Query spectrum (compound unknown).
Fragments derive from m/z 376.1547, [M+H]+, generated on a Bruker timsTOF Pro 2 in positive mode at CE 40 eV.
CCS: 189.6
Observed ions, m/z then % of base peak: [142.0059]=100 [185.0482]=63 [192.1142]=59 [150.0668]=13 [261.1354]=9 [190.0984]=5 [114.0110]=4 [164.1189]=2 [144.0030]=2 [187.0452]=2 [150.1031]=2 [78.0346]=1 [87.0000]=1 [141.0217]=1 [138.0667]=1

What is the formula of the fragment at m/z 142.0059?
C6H5ClNO+
Suggest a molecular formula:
C18H22ClN5O2
Can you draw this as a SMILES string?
c1c(Cl)cn(C)c1C(=O)N1CCOC(c2ccnc(N3CCCC3)n2)C1
Identified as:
4-(4-chloro-1-methyl-1H-pyrrole-2-carbonyl)-2-[2-(pyrrolidin-1-yl)pyrimidin-4-yl]morpholine
